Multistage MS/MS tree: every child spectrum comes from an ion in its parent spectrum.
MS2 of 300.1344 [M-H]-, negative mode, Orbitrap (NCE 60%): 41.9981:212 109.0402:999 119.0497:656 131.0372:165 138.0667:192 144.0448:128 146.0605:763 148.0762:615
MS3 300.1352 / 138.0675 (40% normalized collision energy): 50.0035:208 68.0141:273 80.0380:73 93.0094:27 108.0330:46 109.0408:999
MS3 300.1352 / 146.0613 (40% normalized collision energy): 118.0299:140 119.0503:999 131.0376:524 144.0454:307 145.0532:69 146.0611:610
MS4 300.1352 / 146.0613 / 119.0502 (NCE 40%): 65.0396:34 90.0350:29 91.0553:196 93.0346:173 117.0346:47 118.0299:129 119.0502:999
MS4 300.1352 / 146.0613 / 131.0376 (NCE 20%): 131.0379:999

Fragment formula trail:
C16H18N3O3-, minus C10H10O2 gives C6H8N3O-
C16H18N3O3-, minus C7H10N2O2 gives C9H8NO-, minus CHN gives C8H7O-
C16H18N3O3-, minus C7H10N2O2 gives C9H8NO-, minus CH3 gives C8H5NO-
FORMULA	C16H19N3O3
SMILES	o1nc(C)c(NC(=O)N2CCc3ccc(O)cc3C2)c1CC
